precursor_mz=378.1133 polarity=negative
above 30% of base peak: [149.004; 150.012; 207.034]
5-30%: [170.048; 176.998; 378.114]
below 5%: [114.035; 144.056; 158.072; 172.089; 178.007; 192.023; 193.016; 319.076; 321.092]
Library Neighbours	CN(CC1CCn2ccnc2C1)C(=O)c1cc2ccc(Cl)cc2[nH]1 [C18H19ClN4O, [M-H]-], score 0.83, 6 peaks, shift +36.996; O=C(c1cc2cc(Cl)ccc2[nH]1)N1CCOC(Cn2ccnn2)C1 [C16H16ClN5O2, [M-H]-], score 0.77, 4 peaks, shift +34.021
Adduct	[M-H]-
Formula	C20H18ClN5O
Precursor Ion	C20H17ClN5O-
Fragments	207.034 C10H8ClN2O-; 150.012 C8H5ClN-; 149.004 C8H4ClN-
Name	5-chloro-N-methyl-N-{1-[4-(1H-1,2,4-triazol-1-yl)phenyl]ethyl}-1H-indole-2-carboxamide
Smiles	CC(c1ccc(-n2cncn2)cc1)N(C)C(=O)c1cc2cc(Cl)ccc2[nH]1
Instrument	Bruker timsTOF Pro 2
Collision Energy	40 eV
Ccs	197.9
